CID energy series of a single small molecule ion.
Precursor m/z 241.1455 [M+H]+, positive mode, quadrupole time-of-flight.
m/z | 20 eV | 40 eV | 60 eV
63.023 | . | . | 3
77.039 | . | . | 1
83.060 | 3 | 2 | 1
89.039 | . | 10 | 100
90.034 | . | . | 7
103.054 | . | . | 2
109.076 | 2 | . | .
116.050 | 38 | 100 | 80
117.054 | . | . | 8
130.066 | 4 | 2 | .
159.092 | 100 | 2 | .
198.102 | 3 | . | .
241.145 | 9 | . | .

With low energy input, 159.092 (C10H11N2+) is the prominent product ion; with high energy input, 89.039 (C7H5+) is.
Fragments: 159.092 C10H11N2+, 116.050 C8H6N+, 89.039 C7H5+
Formula: C14H16N4
Smiles: Cc1cnn(CCNCc2ccc(C#N)cc2)c1
Name: 4-({[2-(4-methyl-1H-pyrazol-1-yl)ethyl]amino}methyl)benzonitrile
